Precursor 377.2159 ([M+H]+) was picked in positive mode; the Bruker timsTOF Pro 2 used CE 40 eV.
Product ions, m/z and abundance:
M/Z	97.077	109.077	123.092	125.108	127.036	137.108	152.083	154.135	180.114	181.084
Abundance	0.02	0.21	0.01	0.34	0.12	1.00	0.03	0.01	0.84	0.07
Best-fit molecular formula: C20H26F2N4O. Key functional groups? urea, benzene ring, pyrazole, aryl fluoride. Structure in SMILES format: c1(F)cc(F)ccc1C1(NC(=O)NCc2c(C)nn(CC)c2C)CCCC1.
